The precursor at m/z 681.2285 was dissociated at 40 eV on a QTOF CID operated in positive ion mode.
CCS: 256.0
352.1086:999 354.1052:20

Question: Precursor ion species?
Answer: [2M+Na]+
Question: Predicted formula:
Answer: C17H19N3O2S
